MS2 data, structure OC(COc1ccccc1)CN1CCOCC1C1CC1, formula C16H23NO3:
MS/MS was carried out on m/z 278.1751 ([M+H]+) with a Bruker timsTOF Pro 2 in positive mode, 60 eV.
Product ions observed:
77.039 ... 100; 105.071 ... 17; 79.055 ... 16; 103.054 ... 10; 107.049 ... 7; 94.042 ... 5
Ion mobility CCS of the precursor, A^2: 165.5
